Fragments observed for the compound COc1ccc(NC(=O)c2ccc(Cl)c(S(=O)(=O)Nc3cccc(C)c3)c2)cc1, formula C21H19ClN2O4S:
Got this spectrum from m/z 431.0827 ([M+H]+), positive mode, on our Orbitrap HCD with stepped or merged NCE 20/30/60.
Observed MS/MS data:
- high (over 30%): 107.0727 [C7H9N+], 431.0825 [C21H20ClN2O4S+], 106.0652 [C7H8N+]
- mid (5 to 30%): 79.0544 [C6H7+], 367.1204, 138.9950 [C7H4ClO+], 208.0753 [C14H10NO+], 137.9873 [C7H3ClO+]
